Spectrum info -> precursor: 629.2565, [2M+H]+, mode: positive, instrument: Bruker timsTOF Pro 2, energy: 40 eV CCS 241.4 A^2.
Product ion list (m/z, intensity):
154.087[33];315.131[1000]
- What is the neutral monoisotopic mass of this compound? 314.1242
- Which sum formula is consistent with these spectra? C15H17F3N2O2
- Major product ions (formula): 315.131 C15H18F3N2O2+, 154.087 C8H12NO2+
- Can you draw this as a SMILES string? O=C(NCc1c(F)cc(F)cc1F)C12CNCC1CCOC2
